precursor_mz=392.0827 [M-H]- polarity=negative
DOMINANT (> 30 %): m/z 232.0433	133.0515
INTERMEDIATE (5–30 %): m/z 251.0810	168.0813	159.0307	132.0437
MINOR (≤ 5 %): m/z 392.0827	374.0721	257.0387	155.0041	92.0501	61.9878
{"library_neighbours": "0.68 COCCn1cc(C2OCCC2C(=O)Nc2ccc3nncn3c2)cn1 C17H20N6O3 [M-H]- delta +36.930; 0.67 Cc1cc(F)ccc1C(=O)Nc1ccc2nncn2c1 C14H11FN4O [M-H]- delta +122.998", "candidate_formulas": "C11H23Cl2FN5O3P (0.0 ppm), C19H15N5O3S (+1.1 ppm), C14H22Cl2N5O2P (+2.9 ppm), C14H16ClN9OS (+3.2 ppm), C15H21Cl2F4NO2 (+3.6 ppm); 82 CHNOPSFCl formulas within 5 ppm", "formula": "C19H15N5O3S", "fragments": "374.0721 C19H12N5O2S-; 232.0433 C12H10NO2S-; 159.0307 C7H3N4O-; 133.0515 C6H5N4-; 132.0437 C6H4N4-", "smiles": "O=C(Nc1nc2ccncc2[nH]1)c1ccc(NS(=O)(=O)c2ccccc2)cc1", "instrument": "Orbitrap ID-X", "collision_energy": "NCE 45"}
